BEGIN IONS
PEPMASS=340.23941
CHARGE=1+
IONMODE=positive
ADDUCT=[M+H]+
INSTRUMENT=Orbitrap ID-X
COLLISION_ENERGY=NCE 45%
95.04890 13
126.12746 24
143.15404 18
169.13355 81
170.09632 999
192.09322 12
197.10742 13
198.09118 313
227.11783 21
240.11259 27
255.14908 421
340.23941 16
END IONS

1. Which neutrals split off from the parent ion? C5H11N (piperidine) to 255.14908
2. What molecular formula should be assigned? C21H29N3O
3. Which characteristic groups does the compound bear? amide; tertiary amine; benzene ring; piperidine
4. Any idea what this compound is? 2-[1-(4-METHYLPHENYL)-1H-PYRROL-2-YL]-N-[3-(PIPERIDIN-1-YL)PROPYL]ACETAMIDE
5. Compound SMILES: C1CCN(CCCNC(=O)Cc2cccn2-c2ccc(C)cc2)CC1
